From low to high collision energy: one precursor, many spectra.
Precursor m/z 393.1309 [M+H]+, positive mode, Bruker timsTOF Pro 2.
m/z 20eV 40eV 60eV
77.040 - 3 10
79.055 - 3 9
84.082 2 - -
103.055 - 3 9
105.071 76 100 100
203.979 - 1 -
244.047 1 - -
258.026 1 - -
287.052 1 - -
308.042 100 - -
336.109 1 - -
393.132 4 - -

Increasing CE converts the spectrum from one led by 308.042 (C14H14NO3S2+) to one led by 105.071 (C8H9+).
Key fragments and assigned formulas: 308.042 C14H14NO3S2+; 105.071 C8H9+; 77.040 C6H5+. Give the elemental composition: C19H24N2O3S2. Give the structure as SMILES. Cc1ccccc1CN(C)C(=O)c1sccc1S(=O)(=O)N1CCCCC1.
